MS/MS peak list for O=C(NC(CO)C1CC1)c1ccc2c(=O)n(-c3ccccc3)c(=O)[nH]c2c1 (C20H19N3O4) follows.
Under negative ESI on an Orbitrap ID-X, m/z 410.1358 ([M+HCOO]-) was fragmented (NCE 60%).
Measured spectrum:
364.1298   6
245.0924   8
237.0662   100
215.0818   3
202.0866   32
126.0554   11
118.0293   24
117.0453   2
115.0297   3
96.0449   2
92.0500   4
41.9981   61
